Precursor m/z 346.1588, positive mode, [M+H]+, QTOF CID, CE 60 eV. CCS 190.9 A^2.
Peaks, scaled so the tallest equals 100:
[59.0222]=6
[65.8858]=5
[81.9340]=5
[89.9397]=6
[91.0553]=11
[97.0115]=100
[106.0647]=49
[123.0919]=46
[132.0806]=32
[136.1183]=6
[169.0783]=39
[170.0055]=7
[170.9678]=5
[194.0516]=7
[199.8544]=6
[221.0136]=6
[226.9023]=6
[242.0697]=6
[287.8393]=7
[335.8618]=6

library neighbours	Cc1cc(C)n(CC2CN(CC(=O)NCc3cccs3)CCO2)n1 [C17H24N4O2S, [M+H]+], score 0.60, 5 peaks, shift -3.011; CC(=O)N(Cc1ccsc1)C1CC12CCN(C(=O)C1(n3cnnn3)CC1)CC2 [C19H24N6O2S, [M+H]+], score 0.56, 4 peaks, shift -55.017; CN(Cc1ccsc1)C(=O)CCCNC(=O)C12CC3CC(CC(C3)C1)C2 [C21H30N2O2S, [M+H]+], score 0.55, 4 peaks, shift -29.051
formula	C18H23N3O2S
fragments	194.0516 C9H10N2OS+, 169.0783 C8H13N2S+, 132.0806 C9H10N+, 106.0647 C7H8N+, 97.0115 C5H5S+, 91.0553 C7H7+
smiles	CCN(Cc1cccs1)C(=O)NC(C)c1cccc(NC(C)=O)c1
